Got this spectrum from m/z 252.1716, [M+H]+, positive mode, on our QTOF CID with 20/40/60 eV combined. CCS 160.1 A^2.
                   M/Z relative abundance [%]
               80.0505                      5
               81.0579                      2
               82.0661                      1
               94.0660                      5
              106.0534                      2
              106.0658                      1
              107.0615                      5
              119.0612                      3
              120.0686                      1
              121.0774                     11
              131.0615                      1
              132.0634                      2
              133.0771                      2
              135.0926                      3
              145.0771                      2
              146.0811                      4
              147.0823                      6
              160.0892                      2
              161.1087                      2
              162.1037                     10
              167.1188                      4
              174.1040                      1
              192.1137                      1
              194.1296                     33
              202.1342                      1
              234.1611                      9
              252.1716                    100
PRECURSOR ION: C13H22N3O2+
NEUTRAL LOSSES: H2O (water) to 234.1611
FORMULA: C13H21N3O2
RDBE: 5
GROUPS: alcohol, methoxy, aniline nitrogen, pyrimidine
SMILES: C(C)(O)CN(c1cc(C)nc(COC)n1)C1CC1
NAME: 1-{cyclopropyl[2-(methoxymethyl)-6-methylpyrimidin-4-yl]amino}propan-2-ol
